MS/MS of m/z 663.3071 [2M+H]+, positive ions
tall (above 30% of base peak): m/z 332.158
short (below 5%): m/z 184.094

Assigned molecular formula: C18H19F2N3O. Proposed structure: O=C(C1CCCc2[nH]ncc21)N1CC(Cc2ccc(F)cc2F)C1. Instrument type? Bruker timsTOF Pro 2. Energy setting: 40 eV. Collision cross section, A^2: 263.4.
